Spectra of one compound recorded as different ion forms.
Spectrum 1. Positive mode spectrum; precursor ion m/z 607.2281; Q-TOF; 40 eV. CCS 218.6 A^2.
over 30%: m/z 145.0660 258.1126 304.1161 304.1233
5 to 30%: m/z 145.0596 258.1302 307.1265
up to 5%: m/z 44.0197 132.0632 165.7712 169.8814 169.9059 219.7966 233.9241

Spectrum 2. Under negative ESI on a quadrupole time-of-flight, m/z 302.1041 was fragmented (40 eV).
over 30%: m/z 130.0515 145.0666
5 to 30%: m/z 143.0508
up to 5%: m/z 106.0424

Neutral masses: 303.1104 from 607.2281 as [2M+H]+, 303.1114 from 302.1041 as [M-H]-.
Formula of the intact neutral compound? C16H17NO5
What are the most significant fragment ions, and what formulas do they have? from the [2M+H]+ precursor, 304.1161 C16H18NO5+; 258.1126 C15H16NO3+; 145.0660 C10H9O+
Identify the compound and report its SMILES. CC(C(=O)N1CCOC(C(=O)O)C1)c1cc2ccccc2o1
Identify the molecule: 4-[2-(1-benzofuran-2-yl)propanoyl]morpholine-2-carboxylic acid
